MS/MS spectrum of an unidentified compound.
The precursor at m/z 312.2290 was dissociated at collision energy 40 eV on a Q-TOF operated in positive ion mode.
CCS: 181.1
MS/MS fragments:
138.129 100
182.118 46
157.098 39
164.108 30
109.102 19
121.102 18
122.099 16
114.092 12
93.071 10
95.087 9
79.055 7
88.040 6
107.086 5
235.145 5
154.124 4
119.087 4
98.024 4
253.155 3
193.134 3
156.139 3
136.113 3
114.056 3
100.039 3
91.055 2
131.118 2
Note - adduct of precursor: [M+H]+. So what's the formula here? C16H29N3O3. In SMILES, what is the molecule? CCCNC(=O)CCNC(=O)N1CCC2(O)CCCCC2C1.
